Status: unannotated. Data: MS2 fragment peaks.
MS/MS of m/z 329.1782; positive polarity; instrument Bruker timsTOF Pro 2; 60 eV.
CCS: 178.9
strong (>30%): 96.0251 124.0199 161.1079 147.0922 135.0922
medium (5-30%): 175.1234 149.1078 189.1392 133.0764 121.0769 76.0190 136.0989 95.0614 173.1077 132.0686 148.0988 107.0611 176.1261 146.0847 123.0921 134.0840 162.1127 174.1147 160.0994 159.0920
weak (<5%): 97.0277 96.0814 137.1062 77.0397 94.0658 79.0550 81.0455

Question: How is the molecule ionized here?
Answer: [M+H]+
Question: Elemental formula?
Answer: C18H21FN4O
Question: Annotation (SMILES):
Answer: C1CCn2c(cnc2C2CCCN(C(=O)c3cncc(F)c3)C2)C1
